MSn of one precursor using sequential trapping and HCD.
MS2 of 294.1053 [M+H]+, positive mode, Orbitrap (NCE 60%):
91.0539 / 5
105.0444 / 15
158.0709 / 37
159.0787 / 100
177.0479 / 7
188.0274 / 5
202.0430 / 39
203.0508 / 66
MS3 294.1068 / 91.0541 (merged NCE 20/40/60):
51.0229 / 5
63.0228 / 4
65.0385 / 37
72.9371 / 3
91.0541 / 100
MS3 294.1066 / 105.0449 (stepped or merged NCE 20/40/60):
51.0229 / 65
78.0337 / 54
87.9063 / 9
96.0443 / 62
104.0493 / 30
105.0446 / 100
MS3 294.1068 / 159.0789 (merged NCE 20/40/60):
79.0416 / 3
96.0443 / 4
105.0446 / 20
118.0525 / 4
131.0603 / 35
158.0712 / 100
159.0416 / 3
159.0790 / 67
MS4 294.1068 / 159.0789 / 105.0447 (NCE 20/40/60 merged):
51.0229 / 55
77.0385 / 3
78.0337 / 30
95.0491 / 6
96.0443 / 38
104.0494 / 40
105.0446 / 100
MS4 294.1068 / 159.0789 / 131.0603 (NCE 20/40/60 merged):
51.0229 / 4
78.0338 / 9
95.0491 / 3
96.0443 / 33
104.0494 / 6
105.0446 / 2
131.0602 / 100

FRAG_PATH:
C17H16N3S+, minus C10H9N3S gives C7H7+
{"formula": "C17H15N3S", "smiles": "Cc1cc(SCc2ccccc2)nc(-c2cccnc2)n1"}
